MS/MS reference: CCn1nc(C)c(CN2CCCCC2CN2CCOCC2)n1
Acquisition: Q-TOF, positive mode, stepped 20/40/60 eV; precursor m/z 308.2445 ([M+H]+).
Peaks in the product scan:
strong (>30%): 124.088 [C6H10N3+] 221.177 [C12H21N4+] 308.245 [C16H30N5O+]
medium (5-30%): 96.056 [C4H6N3+]
